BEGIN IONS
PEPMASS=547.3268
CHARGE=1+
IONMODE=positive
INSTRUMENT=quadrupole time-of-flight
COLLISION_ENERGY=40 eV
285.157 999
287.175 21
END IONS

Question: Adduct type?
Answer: [2M+Na]+
Question: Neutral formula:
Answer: C15H22N2O2
Question: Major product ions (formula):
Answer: 285.157 C15H22N2NaO2+
